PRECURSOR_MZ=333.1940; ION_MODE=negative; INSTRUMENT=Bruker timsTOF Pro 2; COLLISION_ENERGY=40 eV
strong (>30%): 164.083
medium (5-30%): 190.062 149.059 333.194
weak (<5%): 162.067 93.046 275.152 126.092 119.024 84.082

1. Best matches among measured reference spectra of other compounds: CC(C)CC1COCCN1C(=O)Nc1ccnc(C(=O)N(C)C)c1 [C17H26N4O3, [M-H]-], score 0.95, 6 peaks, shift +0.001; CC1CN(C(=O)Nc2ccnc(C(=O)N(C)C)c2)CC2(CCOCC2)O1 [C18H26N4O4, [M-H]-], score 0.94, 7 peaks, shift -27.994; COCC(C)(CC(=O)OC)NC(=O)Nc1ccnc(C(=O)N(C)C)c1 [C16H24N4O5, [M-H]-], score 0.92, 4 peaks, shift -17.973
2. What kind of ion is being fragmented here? [M-H]-
3. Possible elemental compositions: C17H26N4O3 (+2.4 ppm), C15H23FN8 (-5.1 ppm), C16H30O7 (+6.4 ppm); 20 CHNOPSFCl formulas within 10 ppm
4. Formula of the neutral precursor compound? C17H26N4O3
5. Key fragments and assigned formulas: 190.062 C9H8N3O2-, 164.083 C8H10N3O-, 162.067 C8H8N3O-
6. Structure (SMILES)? CN(C)C(=O)c1cc(NC(=O)N2CC(C)(C)OC(C)(C)C2)ccn1
7. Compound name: N-[2-(dimethylcarbamoyl)pyridin-4-yl]-2,2,6,6-tetramethylmorpholine-4-carboxamide
